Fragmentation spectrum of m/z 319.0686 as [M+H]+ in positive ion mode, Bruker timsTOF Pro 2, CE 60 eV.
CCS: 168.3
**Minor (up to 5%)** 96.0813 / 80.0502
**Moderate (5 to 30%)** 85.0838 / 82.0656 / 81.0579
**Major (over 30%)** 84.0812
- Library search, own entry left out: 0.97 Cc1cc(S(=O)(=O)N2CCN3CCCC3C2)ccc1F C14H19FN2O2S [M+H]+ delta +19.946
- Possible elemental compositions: C10H19FO6S2 (+1.9 ppm), C13H16ClFN2O2S (+2.6 ppm), C19H11FN2S (-4.3 ppm), C12H5F3N8 (+7.5 ppm); 80 CHNOPSFCl formulas within 10 ppm
- Which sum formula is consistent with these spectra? C13H16ClFN2O2S
- Peak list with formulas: 96.0813 C6H10N+; 84.0812 C5H10N+; 82.0656 C5H8N+; 81.0579 C5H7N+
- Best-matching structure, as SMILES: O=S(=O)(c1ccc(Cl)cc1F)N1CCN2CCCC2C1
